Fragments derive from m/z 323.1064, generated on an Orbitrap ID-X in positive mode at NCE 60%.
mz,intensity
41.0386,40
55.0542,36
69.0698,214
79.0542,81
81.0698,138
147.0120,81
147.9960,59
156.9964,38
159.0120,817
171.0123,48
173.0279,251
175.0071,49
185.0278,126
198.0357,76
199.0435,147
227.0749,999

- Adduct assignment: [M+H]+
- Neutral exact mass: 322.0997
- What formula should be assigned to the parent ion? C15H17ClFN4O+
- Fragmentation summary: 227.0749 C11H13ClFN2+, 199.0435 C9H9ClFN2+, 185.0278 C8H7ClFN2+, 173.0279 C7H7ClFN2+, 159.0120 C6H5ClFN2+, 147.0120 C5H5ClFN2+, 81.0698 C6H9+, 69.0698 C5H9+
- What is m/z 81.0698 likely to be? C6H9+
- Proposed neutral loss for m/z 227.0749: C4H4N2O
- Candidate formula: C15H16ClFN4O
- Structure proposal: Fc1cc(Cl)cnc1N1CCC(COc2ncccn2)CC1
- What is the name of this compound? 2-{[1-(5-chloro-3-fluoropyridin-2-yl)piperidin-4-yl]methoxy}pyrimidine
